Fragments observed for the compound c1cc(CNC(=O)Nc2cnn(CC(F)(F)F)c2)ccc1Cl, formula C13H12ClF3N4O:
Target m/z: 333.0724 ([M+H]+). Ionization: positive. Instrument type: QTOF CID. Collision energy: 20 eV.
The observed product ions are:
**+++ [above 30% of base peak]** 333.0733 [C13H13ClF3N4O+] 125.0157 [C7H6Cl+] 192.0386
**++ [5-30%]** 166.0593 [C5H7F3N3+]
**+ [below 5%]** 221.0653
